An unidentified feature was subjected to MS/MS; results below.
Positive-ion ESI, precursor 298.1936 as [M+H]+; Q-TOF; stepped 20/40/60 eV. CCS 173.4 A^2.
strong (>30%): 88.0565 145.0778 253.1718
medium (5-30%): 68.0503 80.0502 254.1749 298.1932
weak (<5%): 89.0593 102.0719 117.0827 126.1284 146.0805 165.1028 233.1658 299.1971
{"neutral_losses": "CH3NO (formamide (or NH3 + CO)) to 253.1718", "formula": "C15H24FN3O2", "rdbe": "5", "smiles": "NC(=O)C1CC(F)CN1CC(=O)N(C1CCCC1)C1CC1"}
